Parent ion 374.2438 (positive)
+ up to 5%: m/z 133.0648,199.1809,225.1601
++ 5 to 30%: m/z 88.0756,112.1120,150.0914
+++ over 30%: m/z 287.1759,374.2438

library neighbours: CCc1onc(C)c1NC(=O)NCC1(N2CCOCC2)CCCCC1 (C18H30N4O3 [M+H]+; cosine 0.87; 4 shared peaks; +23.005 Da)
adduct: [M+H]+
formula: C21H31N3O3
precursor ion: C21H32N3O3+
fragments: 287.1759 C17H23N2O2+; 225.1601 C12H21N2O2+; 150.0914 C9H12NO+; 112.1120 C7H14N+; 88.0756 C4H10NO+
neutral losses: C4H9NO (morpholine) to 287.1759
smiles: C(NC(=O)NC1COc2ccccc2C1)C1(N2CCOCC2)CCCCC1
instrument: Orbitrap ID-X
collision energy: NCE 20
